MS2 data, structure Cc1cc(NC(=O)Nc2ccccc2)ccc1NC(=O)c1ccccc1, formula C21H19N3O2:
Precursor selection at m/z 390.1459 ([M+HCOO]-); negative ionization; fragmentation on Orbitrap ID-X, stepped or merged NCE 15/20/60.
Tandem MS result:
Peak m/z|Height|annotation
41.998|23|CNO-
92.050|78|C6H6N-
119.061|32|C7H7N2-
147.056|172|C8H7N2O-
173.035|23|C9H5N2O2-
207.092|70|C14H11N2-
210.079|31|
225.103|442|C14H13N2O-
233.071|47|C15H9N2O-
251.082|87|C15H11N2O2-
344.141|1000|
